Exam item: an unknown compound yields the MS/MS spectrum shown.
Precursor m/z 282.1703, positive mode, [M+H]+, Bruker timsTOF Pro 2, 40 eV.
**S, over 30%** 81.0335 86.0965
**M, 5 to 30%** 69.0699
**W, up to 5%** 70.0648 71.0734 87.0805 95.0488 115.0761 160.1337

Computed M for [M+H]+: 282.1703 - 1.0073 = 281.1630
Within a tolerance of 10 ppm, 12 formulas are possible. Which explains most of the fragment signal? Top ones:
C15H23NO4 +1.1 ppm, 100%
C8H23N7O2S -1.3 ppm, 71%
C12H24FNO5 -2.9 ppm, 71%
C16H19N5 -3.6 ppm, 98%
C13H20FN5O -7.7 ppm, 99%
Checked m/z 115.0761 again - fits C6H11O2+ under C15H23NO4, nothing fits under C13H20FN5O.
Best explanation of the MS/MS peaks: C15H23NO4 (+1.1 ppm, RDBE 5).
Diagnostic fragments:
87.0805 C5H11O+, loss of C10H13NO3
86.0965 C5H12N+, loss of C10H12O4
81.0335 C5H5O+, loss of C10H19NO3
69.0699 C5H9+, loss of C10H15NO4
Record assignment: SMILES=CCOC(=O)C(C)(NC(=O)CCc1ccco1)C(C)C; formula=C15H23NO4
